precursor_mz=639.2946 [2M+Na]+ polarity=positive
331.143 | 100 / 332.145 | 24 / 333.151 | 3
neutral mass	308.1525
formula	C19H20N2O2
instrument	Bruker timsTOF Pro 2
collision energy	40 eV
ccs	267.0
